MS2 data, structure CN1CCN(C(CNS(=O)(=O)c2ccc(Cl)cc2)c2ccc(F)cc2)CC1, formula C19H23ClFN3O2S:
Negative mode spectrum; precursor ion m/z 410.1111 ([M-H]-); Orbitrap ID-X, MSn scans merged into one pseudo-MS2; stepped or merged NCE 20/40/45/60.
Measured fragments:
61.970:39 63.962:50 77.965:29 78.973:38 79.981:42 111.001:802 126.012:93 126.996:96 174.962:999 189.973:385 410.111:204
